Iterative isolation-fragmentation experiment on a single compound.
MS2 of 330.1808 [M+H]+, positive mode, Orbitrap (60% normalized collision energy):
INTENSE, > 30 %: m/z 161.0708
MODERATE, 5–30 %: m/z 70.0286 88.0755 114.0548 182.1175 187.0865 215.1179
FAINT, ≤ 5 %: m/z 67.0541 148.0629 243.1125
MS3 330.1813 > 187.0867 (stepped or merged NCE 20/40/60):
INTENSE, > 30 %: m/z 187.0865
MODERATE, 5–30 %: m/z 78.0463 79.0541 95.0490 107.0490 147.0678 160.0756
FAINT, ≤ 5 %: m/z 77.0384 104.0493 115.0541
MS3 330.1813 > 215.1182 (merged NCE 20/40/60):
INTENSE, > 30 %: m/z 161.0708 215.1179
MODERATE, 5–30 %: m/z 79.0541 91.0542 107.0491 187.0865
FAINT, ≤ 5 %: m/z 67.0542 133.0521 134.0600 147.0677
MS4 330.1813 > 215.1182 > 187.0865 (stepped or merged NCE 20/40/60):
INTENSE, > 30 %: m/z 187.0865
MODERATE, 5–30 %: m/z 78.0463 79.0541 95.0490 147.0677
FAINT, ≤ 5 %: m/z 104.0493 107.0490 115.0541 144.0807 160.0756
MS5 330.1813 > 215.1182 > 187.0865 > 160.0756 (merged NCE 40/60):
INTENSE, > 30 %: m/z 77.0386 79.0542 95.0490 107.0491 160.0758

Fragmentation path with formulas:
C18H24N3O3+ -(C7H13NO2)-> C11H11N2O+
C18H24N3O3+ -(C5H9NO2)-> C13H15N2O+ -(C2H4)-> C11H11N2O+ -(CHN)-> C10H10NO+
FORMULA: C18H23N3O3
SMILES: Cc1ccc2oc(N3CCC(C(=O)N4CCOCC4)CC3)nc2c1
